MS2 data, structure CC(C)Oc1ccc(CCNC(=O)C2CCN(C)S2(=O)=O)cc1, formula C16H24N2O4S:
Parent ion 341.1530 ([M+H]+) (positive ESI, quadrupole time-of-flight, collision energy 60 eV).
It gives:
- >30%: 77.0395 / 103.0548 / 121.0653 / 91.0548 / 93.0706
- <5%: 107.0492 / 70.0650
CCS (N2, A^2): 181.7
